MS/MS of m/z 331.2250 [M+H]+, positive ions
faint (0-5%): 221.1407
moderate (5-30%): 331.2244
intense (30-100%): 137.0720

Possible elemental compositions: C17H26N6O (+2.8 ppm), C11H28F2N6O3 (-4.2 ppm), C14H30N6OS (-7.4 ppm), C19H35ClS (+8.9 ppm); 17 CHNOPSFCl formulas within 10 ppm
Give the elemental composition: C17H26N6O
Write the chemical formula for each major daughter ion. 221.1407 C11H17N4O+; 137.0720 C7H9N2O+
Top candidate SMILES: C1CCCC(c2n[nH]c(C(C)C)n2)N1C(=O)c1c(C)nn(C)c1C
Which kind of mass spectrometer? Bruker timsTOF Pro 2
CE: stepped 20/40/60 eV
Collision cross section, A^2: 180.5
